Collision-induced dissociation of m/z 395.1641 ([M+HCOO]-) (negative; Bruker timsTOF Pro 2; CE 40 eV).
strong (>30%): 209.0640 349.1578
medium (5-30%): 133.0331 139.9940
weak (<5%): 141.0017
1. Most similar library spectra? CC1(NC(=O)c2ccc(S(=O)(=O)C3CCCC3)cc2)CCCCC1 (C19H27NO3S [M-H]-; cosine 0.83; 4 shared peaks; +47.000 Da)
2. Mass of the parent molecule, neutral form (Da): 350.1664
3. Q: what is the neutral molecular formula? C18H26N2O3S
4. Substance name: 4-(cyclopentanesulfonyl)-N-[2-(pyrrolidin-3-yl)ethyl]benzamide
5. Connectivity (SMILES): O=C(NCCC1CCNC1)c1ccc(S(=O)(=O)C2CCCC2)cc1
